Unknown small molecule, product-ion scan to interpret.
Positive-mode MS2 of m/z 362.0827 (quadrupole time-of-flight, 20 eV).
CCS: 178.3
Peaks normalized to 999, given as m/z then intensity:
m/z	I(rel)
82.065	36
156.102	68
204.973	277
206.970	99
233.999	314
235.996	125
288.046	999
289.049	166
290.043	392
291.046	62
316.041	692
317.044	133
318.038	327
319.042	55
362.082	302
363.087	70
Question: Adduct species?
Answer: [M+H]+
Question: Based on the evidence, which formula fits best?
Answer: C15H20ClNO5S
Question: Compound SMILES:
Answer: CCOC(=O)C1CCN(S(=O)(=O)c2ccc(Cl)c(OC)c2)CC1
